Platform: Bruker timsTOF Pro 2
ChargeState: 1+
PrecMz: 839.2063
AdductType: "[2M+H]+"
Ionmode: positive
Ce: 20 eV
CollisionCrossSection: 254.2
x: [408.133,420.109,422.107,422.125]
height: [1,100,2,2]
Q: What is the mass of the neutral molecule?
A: 419.1005
Q: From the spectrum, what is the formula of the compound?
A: C19H13F4N5O2
